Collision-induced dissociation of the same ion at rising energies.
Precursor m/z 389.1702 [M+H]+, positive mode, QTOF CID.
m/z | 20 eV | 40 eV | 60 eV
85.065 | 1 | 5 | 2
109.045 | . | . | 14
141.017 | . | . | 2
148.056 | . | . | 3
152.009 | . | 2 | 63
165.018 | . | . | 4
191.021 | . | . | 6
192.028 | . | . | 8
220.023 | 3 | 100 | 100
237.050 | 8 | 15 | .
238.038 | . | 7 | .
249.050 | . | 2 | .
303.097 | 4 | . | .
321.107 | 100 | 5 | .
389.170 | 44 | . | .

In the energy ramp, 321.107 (C16H18FN2O2S+) starts as the base peak and 220.023 (C11H7FNOS+) ends as it.
1. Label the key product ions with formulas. 321.107 C16H18FN2O2S+; 237.050 C11H10FN2OS+; 220.023 C11H7FNOS+; 109.045 C7H6F+
2. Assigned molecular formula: C21H25FN2O2S
3. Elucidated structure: O=C(c1csc(Cc2cccc(F)c2)n1)N(CC1CCCO1)C1CCCC1
4. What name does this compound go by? N-cyclopentyl-2-[(3-fluorophenyl)methyl]-N-[(oxolan-2-yl)methyl]-1,3-thiazole-4-carboxamide
